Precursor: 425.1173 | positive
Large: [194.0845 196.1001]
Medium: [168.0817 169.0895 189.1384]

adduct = [M+H]+
candidate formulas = C19H21FN2O6S (-1.0 ppm), C14H22ClFN6O4S (+1.0 ppm), C12H24ClF3N6OS2 (+1.6 ppm), C15H15ClF2N10O (+3.1 ppm); 126 CHNOPSFCl formulas within 5 ppm
formula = C19H21FN2O6S
fragments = 168.0817 C9H11FNO+
smiles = CCOc1ccc(S(=O)(=O)Nc2cc(F)cc(N3CCOCC3)c2)cc1C(=O)O
instrument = Orbitrap ID-X
collision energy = NCE 45%
